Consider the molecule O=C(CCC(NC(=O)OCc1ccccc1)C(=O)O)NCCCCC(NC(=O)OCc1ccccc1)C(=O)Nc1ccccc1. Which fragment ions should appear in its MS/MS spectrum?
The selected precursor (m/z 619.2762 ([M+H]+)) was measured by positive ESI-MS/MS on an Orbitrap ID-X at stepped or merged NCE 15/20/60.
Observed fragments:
56.0494 54 C3H6N+
65.0384 72
84.0806 749 C5H10N+
91.0540 999 C7H7+
129.1021 96 C6H13N2O+
219.1493 48 C13H19N2O+
222.1602 47 C12H20N3O+
312.2069 85 C19H26N3O+
